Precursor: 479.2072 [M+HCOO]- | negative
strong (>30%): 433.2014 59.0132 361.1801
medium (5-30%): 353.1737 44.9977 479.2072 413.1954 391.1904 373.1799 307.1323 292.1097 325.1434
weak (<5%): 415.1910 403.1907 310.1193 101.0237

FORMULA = C24H31FO6
PRECURSOR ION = C25H32FO8-
FRAGMENTS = 433.2014 C24H30FO6-; 361.1801 C24H25O3-; 59.0132 C2H3O2-
NAME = Dexamethasone acetate
SMILES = CC(=O)OCC(=O)C1(O)C(C)CC2C3CCC4=CC(=O)C=CC4(C)C3(F)C(O)CC21C
INSTRUMENT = Orbitrap ID-X
COLLISION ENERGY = stepped or merged NCE 15/20/60
